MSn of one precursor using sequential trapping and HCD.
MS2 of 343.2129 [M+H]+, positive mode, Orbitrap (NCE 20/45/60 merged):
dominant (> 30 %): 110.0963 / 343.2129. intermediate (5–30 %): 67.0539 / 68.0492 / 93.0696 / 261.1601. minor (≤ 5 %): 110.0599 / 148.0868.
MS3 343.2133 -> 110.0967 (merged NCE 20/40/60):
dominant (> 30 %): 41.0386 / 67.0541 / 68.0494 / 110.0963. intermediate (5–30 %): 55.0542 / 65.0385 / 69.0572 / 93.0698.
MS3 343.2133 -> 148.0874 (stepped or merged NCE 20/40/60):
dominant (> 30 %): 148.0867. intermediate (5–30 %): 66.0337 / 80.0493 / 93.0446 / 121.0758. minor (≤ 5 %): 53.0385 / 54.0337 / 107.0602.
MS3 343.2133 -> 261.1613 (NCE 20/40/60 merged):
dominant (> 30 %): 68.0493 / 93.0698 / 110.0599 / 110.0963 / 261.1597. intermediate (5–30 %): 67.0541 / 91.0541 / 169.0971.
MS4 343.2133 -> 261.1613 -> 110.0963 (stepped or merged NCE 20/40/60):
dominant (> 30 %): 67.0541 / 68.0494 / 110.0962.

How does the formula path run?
C19H27N4O2+ -(C12H15N3O2)-> C7H12N+
C19H27N4O2+ -(C4H6N2)-> C15H21N2O2+ -(C8H9NO2)-> C7H12N+
Q: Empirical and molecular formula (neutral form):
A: C19H26N4O2
Q: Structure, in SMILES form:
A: Cc1cnn(C2CC3CCC(C2)N3C(=O)CCc2c(C)noc2C)c1
